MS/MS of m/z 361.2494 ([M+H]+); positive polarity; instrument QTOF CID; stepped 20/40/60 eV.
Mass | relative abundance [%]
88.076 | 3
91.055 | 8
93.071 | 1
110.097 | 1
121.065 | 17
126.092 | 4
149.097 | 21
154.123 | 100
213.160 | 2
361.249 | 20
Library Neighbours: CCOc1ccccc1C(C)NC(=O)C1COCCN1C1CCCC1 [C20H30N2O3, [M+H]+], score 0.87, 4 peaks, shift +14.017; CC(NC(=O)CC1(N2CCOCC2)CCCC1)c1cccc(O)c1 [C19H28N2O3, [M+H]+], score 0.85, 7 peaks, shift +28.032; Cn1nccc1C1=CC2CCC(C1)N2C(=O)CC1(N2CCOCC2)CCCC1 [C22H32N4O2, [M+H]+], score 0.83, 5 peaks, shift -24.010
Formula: C21H32N2O3
Smiles: COc1ccccc1C(C)(C)NC(=O)CC1(N2CCOCC2)CCCC1
